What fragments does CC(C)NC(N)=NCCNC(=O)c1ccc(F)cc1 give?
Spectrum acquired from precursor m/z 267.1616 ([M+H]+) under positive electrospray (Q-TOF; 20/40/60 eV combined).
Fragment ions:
strong (>30%): 95.0302 [C6H4F+] 123.0252 [C7H4FO+] 166.0668 [C9H9FNO+] 267.1624 [C13H20FN4O+]
medium (5-30%): 102.1035 [C4H12N3+] 183.0936 250.1360 [C13H17FN3O+]
weak (<5%): 75.0241 208.0891 [C10H11FN3O+]
